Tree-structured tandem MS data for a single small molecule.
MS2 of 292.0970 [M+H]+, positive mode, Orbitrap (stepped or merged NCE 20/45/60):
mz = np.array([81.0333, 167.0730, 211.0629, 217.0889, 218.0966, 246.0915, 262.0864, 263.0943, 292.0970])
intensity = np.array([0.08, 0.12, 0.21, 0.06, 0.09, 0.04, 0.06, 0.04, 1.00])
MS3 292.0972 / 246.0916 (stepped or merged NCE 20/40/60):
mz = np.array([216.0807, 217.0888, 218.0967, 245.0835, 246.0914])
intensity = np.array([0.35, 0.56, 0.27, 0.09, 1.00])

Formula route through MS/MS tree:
C18H14NO3+, minus CH2O2 gives C17H12NO+
{"formula": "C18H13NO3", "smiles": "O=C(O)c1c2c(nc3ccccc13)C(=Cc1ccco1)CC2"}
